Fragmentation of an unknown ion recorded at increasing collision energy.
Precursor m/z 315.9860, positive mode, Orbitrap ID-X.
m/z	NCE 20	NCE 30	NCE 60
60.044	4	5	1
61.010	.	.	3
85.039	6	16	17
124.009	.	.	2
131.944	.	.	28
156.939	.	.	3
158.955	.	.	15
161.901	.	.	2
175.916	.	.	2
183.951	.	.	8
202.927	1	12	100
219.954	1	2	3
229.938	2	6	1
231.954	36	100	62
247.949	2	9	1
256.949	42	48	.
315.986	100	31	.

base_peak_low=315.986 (C9H11BrN5OS+); base_peak_high=202.927 (C5H4BrN2S+)
- Which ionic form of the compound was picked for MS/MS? [M+H]+
- Formula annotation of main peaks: 231.954 C6H7BrN3S+; 202.927 C5H4BrN2S+; 158.955 C4H4BrN2+; 85.039 C3H5N2O+
- Candidate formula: C9H10BrN5OS
- Putative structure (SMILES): CSc1ncc(Br)c(NCc2nnc(C)o2)n1
